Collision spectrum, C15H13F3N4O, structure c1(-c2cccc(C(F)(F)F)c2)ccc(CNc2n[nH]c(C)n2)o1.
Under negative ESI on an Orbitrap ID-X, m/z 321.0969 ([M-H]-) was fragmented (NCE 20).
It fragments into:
96.044 <56>; 97.052 <22>; 123.068 <23>; 175.063 <80>; 187.038 <321>; 321.097 <999>
